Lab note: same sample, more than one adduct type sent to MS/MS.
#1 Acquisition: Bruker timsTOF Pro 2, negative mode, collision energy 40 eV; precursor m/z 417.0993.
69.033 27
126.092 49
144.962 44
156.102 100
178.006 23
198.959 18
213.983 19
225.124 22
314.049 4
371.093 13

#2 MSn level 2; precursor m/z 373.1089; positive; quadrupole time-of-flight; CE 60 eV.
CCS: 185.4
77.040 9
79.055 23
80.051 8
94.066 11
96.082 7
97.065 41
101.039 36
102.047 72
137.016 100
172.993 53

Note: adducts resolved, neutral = 372.1011 from 417.0993 as [M+HCOO]-; 372.1016 from 373.1089 as [M+H]+.
Q: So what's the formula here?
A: C17H22Cl2N2O3
Q: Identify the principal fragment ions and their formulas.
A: from the [M+HCOO]- precursor, 178.006 C9H5ClNO-; 156.102 C8H14NO2-; 144.962 C6H3Cl2-; 126.092 C7H12NO-; 69.033 C4H5O-
Q: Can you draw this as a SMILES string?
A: CC(NC(=O)N1CCOC2(CCOCC2)C1)c1cc(Cl)ccc1Cl
Q: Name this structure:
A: N-[(1R)-1-(2,5-dichlorophenyl)ethyl]-1,9-dioxa-4-azaspiro[5.5]undecane-4-carboxamide
